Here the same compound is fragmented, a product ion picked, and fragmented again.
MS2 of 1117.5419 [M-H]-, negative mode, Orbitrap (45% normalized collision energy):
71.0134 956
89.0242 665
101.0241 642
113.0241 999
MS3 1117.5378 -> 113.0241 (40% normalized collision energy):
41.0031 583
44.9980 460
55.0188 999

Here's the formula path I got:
C54H85O24- -(C49H80O21)-> C5H5O3-
1. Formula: C54H86O24
2. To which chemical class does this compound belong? Lipids and lipid-like molecules > Prenol lipids > Terpene glycosides
3. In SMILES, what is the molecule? CC1(C)CCC2(C(=O)OC3OC(CO)C(O)C(O)C3O)CCC3(C)C(=CCC4C5(C)CCC(OC6OC(C(=O)O)C(OC7OC(CO)C(O)C(O)C7O)C(OC7OC(CO)C(O)C(O)C7O)C6O)C(C)(C)C5CCC43C)C2C1
